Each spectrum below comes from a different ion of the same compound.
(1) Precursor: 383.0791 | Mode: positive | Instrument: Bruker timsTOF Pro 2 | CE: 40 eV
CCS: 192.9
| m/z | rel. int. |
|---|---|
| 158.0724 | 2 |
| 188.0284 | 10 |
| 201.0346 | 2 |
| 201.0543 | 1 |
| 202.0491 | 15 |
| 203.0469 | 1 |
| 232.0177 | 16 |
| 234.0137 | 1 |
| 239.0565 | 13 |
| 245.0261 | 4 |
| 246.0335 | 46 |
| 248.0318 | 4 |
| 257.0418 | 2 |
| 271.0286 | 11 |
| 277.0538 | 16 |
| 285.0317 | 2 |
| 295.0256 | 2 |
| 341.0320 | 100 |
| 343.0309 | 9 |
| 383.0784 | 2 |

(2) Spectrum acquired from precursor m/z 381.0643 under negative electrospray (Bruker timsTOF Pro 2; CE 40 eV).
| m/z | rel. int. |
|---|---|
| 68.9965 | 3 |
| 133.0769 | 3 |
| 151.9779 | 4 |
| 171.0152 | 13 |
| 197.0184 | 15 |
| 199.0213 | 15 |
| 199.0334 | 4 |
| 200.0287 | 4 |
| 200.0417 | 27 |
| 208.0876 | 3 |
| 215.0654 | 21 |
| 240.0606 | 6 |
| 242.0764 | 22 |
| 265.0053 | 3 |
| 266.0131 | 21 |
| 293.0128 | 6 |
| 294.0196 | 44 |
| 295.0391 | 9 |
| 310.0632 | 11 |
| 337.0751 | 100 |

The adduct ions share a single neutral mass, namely 382.0718 from 383.0791 as [M+H]+, 382.0716 from 381.0643 as [M-H]-.
Give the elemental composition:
C16H13F3N4O2S
For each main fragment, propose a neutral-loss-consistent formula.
from the [M+H]+ precursor, 341.0320 C13H8F3N4O2S+; 277.0538 C15H9N4S+; 271.0286 C12H7N4O2S+
Structure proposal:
c1nc(C(F)(F)F)sc1C=Cc1cc(C(=O)O)c2cnn(C(C)C)c2n1
